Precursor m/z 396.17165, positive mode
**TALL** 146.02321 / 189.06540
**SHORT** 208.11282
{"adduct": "[M+H]+", "formula": "C22H22FN3O3", "smiles": "O=C(c1ccc(F)cc1)C1CCN(CCn2c(=O)[nH]c3ccccc3c2=O)CC1", "name": "Ketanserin", "instrument": "Orbitrap ID-X", "collision_energy": "NCE 45"}
